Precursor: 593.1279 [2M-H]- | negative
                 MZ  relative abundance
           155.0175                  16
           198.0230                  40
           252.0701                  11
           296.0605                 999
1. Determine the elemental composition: C13H15NO5S
2. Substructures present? carboxylic acid; amide; sulfone; benzene ring
3. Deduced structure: N(CC1(C(=O)O)CC1)C(=O)c1ccc(S(C)(=O)=O)cc1
4. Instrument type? Bruker timsTOF Pro 2
5. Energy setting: 40 eV
6. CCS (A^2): 224.8
